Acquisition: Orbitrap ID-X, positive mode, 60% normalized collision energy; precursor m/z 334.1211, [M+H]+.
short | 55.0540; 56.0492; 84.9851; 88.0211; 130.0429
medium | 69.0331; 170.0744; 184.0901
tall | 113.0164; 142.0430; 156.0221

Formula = C16H19N3O3S
Smiles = CCc1nnc(NC(=O)C2(C)COC(c3ccccc3)OC2)s1
Name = N-(5-ethyl-1,3,4-thiadiazol-2-yl)-5-methyl-2-phenyl-1,3-dioxane-5-carboxamide
